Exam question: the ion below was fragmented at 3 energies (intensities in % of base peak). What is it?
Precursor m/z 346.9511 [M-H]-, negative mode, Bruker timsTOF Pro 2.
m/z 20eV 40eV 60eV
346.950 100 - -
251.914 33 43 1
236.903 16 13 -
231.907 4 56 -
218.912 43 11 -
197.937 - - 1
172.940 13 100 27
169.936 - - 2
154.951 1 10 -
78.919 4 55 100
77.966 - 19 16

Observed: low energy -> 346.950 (C11H9BrFN2O3S-) base peak; high energy -> 78.919 (Br-) base peak.
{"fragments": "251.914 C6H4BrFNO2S-; 236.903 C6H3BrFO2S-; 231.907 C6H3BrNO2S-; 218.912 C6H4BrO2S-; 172.940 C6H3BrF-; 78.919 Br-; 77.966 NO2S-", "formula": "C11H10BrFN2O3S", "name": "4-bromo-2-fluoro-N-[(3-methyl-1,2-oxazol-5-yl)methyl]benzene-1-sulfonamide", "smiles": "Cc1cc(CNS(=O)(=O)c2ccc(Br)cc2F)on1"}
